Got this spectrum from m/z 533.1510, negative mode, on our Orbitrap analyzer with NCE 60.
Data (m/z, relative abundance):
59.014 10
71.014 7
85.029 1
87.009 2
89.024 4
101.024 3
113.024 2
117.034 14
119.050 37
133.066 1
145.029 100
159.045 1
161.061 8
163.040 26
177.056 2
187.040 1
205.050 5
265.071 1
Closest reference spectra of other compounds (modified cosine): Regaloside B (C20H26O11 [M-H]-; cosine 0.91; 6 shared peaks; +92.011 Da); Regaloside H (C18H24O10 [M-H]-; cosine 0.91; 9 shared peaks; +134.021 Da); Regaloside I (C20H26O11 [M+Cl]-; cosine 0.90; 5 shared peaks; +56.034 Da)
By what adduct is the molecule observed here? [M+HCOO]-
Molecular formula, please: C21H28O13
Give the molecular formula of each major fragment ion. 163.040 C9H7O3-; 145.029 C9H5O2-; 119.050 C8H7O-
How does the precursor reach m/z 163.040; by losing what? C13H22O12
Which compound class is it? Hydroxycinnamic acids and derivatives
Structure, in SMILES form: O=C(C=Cc1ccc(O)cc1)OCC1OC(OC2(CO)OC(CO)C(O)C2O)C(O)C(O)C1O
